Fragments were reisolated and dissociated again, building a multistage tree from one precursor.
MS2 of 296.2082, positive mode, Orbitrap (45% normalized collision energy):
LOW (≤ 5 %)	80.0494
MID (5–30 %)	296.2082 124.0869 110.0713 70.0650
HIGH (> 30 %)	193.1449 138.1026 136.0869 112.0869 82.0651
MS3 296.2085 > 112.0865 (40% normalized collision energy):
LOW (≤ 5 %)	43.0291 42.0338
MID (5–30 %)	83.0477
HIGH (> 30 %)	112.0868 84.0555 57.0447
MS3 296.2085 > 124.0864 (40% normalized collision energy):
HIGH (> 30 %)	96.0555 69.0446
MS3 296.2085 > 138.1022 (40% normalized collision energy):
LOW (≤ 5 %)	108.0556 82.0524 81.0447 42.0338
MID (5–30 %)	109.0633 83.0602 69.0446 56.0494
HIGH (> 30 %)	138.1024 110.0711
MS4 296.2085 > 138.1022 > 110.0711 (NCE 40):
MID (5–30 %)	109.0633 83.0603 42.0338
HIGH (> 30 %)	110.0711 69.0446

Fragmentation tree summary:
C14H26N5O2+ -(C9H16N2O2)-> C5H10N3+
C14H26N5O2+ -(C8H16N2O2)-> C6H10N3+
C14H26N5O2+ -(C7H14N2O2)-> C7H12N3+ -(C2H4)-> C5H8N3+
Ion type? [M+H]+. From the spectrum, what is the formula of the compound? C14H25N5O2. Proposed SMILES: CCn1ccnc1N1CCN(CC(=O)NCCOC)CC1.
